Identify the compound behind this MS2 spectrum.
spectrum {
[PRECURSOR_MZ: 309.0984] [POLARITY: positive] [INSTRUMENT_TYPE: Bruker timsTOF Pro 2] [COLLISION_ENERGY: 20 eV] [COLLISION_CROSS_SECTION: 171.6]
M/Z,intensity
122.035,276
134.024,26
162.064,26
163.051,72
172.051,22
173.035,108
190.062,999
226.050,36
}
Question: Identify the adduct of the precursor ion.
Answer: [M+H]+
Question: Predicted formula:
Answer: C16H12N4O3
Question: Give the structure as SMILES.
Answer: N#Cc1cccc(OCc2ccoc2C(=O)Nc2cn[nH]c2)c1
Question: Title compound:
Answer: 3-[(3-cyanophenoxy)methyl]-N-(1H-pyrazol-4-yl)furan-2-carboxamide
